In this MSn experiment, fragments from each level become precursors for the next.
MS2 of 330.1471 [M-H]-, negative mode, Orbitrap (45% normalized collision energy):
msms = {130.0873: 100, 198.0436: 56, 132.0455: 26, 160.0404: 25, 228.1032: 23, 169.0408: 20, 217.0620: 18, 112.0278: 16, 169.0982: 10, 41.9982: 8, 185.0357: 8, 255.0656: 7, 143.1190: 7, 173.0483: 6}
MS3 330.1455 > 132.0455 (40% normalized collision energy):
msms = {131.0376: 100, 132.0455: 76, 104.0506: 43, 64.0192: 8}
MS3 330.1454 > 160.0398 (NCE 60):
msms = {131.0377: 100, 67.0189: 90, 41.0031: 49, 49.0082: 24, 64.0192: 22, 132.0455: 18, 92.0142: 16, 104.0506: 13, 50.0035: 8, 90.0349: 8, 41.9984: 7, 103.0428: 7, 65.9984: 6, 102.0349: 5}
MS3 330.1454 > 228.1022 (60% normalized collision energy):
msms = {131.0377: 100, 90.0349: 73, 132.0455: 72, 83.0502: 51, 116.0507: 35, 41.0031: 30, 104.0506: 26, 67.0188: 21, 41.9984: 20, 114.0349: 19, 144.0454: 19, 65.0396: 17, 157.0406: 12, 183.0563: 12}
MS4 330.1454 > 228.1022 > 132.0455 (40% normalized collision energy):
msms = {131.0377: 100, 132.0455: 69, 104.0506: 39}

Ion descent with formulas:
C17H20N3O4- -(C9H14N2O3)-> C8H6NO-
C17H20N3O4- -(C8H14N2O2)-> C9H6NO2-
formula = C17H21N3O4
smiles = CNC(=O)C(CC(C)C)NC(=O)c1ccc(-c2ccco2)[nH]c1=O
